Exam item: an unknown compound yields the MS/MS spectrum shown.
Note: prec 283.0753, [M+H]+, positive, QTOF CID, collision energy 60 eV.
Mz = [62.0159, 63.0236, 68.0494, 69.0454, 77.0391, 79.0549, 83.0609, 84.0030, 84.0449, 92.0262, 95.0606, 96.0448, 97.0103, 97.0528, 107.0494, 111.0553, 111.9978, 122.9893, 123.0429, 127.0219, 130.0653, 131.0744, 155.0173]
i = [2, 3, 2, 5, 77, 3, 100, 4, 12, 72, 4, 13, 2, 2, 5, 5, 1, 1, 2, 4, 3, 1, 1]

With [M+H]+ as the ion type, we get M = 283.0753 - 1.0073 = 282.0680.
Got 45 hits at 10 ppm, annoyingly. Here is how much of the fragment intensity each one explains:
C10H8F2N6O2 +1.2 ppm, 100%
C12H14N2O4S +2.1 ppm, 100%
C13H10N6S -2.6 ppm, 100%
C7H9F3N6O3 -2.8 ppm, 100%
Same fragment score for C12H14N2O4S and C13H10N6S; reported formula C12H14N2O4S (error +2.1 ppm, RDBE 7).
Fragment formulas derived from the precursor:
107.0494 C7H7O+, loss of C5H8N2O3S
96.0448 C5H6NO+, loss of C7H9NO3S
92.0262 C6H4O+, loss of C6H11N2O3S
84.0449 C4H6NO+, loss of C8H9NO3S
83.0609 C4H7N2+, loss of C8H8O4S
77.0391 C6H5+, loss of C6H10N2O4S; phenyl
69.0454 C3H5N2+, loss of C9H10O4S
Cleaved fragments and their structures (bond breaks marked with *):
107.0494 *c1cccc(OC)c1
96.0448 *Cc1ocnc1C
92.0262 *Oc1cccc(*)c1
84.0449 *c1ocnc1C
Identified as 3-methoxy-N-[(4-methyl-1,3-oxazol-5-yl)methyl]benzene-1-sulfonamide (C12H14N2O4S); SMILES: COc1cccc(S(=O)(=O)NCc2ocnc2C)c1
